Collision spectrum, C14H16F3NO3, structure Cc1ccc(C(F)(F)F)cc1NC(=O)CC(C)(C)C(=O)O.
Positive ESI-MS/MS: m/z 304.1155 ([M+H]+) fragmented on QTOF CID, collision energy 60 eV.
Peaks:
83.0294 3
99.0225 3
109.0451 100
119.0292 18
124.0555 8
127.0357 21
134.0411 2
139.0358 13
152.0091 6
154.0477 4
159.0422 80
174.0529 73
216.0996 4
CCS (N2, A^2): 168.3
